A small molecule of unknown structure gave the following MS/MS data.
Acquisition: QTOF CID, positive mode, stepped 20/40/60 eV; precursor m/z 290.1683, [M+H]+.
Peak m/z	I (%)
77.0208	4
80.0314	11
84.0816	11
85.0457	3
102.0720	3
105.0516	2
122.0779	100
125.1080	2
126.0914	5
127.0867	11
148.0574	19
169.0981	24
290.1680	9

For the [M+H]+ case the neutral comes to 290.1683 - 1.0073 = 289.1610 Da.
10 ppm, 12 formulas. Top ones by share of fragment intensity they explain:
C10H22F3N3O3 -1.0 ppm, 64%
C13H21F2N3O2 +2.9 ppm, 85%
C8H22ClF2N7 +5.9 ppm, 51%
C8H19F4N7 -9.6 ppm, 54%
The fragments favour C13H21F2N3O2 (+2.9 ppm; RDBE 4).
Fragment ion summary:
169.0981 C8H13N2O2+, loss of C5H9F2N
148.0574 C6H8F2NO+, loss of C7H14N2O
127.0867 C6H11N2O+, loss of C7H11F2NO
126.0914 C7H12NO+, loss of C6H10F2N2O
122.0779 C5H10F2N+, loss of C8H12N2O2
84.0816 C5H10N+, loss of C8H12F2N2O2; tetrahydropyridinium (piperidine type)
80.0314 C2H4F2N+, loss of C11H18N2O2
Bond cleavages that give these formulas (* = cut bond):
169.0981 *C(=O)NC1CCN(C(C)=O)CC1
148.0574 *C(=O)N1CCCC1C(F)F
126.0914 *C1CCN(C(C)=O)CC1
122.0779 *N1CCCC1C(F)F
Match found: C13H21F2N3O2 / CC(=O)N1CCC(NC(=O)N2CCCC2C(F)F)CC1
